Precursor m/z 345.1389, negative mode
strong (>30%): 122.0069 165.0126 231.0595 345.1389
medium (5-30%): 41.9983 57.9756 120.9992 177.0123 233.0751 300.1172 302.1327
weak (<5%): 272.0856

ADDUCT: [M-H]-
FORMULA: C17H22N4O2S
FRAGMENTS: 302.1327 C16H20N3OS-; 300.1172 C16H18N3OS-; 233.0751 C12H13N2OS-; 231.0595 C12H11N2OS-; 165.0126 C7H5N2OS-; 122.0069 C6H4NS-; 120.9992 C6H3NS-; 41.9983 CNO-
NEUTRAL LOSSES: CHNO (isocyanic acid) to 302.1327, CH3NO (formamide (or NH3 + CO)) to 300.1172
SMILES: C1(C(N)=O)CCCN1C1CCN(C(=O)c2cc3ccsc3[nH]2)CC1
INSTRUMENT: Orbitrap ID-X, MSn scans merged into one pseudo-MS2
COLLISION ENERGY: merged NCE 20/40/45/60
